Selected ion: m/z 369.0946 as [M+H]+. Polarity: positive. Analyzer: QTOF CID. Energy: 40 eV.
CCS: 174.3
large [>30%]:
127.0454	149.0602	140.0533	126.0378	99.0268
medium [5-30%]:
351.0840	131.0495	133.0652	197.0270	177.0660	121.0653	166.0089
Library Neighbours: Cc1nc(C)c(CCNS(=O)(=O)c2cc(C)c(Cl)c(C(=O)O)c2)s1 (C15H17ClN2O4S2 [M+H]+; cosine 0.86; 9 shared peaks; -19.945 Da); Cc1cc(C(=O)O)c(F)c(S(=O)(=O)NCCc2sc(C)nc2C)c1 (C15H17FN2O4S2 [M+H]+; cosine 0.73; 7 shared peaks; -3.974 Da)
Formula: C16H20N2O4S2
Smiles: Cc1nc(C)c(CCNS(=O)(=O)c2cc(C(=O)O)c(C)cc2C)s1
